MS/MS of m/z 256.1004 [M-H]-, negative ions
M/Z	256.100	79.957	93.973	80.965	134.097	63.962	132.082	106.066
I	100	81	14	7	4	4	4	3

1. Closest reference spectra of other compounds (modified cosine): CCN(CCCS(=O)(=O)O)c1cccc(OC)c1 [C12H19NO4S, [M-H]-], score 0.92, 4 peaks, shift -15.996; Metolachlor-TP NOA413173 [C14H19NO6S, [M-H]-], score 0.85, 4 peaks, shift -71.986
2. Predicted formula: C12H19NO3S
3. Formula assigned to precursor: C12H18NO3S-
4. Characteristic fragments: 79.957 = SO3 radical anion
5. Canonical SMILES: CCN(CCCS(=O)(=O)O)c1cccc(C)c1
6. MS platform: Orbitrap ID-X, MSn scans merged into one pseudo-MS2
7. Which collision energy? NCE 20/40/45/60 merged
